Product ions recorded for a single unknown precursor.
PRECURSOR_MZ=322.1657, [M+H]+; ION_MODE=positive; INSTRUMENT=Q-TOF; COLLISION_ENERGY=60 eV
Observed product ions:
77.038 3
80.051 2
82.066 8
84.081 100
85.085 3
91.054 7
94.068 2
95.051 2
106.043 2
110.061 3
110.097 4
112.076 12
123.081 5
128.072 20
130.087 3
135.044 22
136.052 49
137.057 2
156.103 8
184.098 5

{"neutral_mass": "321.1576", "precursor_ion": "C17H24NO5+", "fragments": "136.052 C8H8O2+; 135.044 C8H7O2+; 84.081 C5H10N+", "diagnostic_ions": "84.081 = tetrahydropyridinium (piperidine type)", "formula": "C17H23NO5", "rdbe": "7", "groups": "carboxylic acid, amide, methoxy, benzene ring, piperidine", "name": "1-[3-(2-methoxy-4-methylphenoxy)propanoyl]piperidine-3-carboxylic acid", "smiles": "COc1cc(C)ccc1OCCC(=O)N1CCCC(C(=O)O)C1"}
